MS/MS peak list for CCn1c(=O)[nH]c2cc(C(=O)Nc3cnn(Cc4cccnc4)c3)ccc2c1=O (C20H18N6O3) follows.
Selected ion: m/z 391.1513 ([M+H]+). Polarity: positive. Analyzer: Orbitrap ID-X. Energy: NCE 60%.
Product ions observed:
65.038/0.21;80.049/0.06 = C5H6N+;92.049/1.00 = C6H6N+;93.057/0.14 = C6H7N+;110.060/0.06
118.028/0.02;145.016/0.04;217.061/0.04 = C11H9N2O3+
